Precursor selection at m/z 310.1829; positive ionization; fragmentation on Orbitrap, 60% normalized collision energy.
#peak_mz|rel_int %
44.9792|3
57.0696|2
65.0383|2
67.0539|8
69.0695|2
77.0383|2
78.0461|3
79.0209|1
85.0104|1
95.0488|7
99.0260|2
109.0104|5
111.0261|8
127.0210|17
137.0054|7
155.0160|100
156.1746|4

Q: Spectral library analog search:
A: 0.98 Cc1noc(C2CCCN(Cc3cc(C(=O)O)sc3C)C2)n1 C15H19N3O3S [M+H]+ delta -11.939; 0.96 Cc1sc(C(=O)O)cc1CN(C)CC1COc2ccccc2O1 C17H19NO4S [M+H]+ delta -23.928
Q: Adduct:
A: [M+H]+
Q: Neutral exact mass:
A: 309.1763
Q: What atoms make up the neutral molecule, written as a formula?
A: C17H27NO2S
Q: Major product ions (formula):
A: 156.1746 C10H22N+; 155.0160 C7H7O2S+; 137.0054 C7H5OS+; 127.0210 C6H7OS+; 111.0261 C6H7S+; 109.0104 C6H5S+; 67.0539 C5H7+
Q: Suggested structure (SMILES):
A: Cc1sc(C(=O)O)cc1CN1CCCC(C(C)(C)C)CC1
